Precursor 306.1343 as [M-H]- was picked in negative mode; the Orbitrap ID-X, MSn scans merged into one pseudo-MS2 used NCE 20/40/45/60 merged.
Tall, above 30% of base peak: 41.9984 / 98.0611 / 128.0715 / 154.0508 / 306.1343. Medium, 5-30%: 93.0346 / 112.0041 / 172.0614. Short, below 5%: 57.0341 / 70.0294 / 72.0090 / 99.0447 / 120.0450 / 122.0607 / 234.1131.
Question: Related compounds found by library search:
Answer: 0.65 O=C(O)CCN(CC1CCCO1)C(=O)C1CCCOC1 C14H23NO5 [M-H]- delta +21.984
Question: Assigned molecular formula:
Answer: C16H21NO5
Question: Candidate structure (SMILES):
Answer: CCOc1ccccc1CNC(=O)C1CC(C)C(C(=O)O)O1
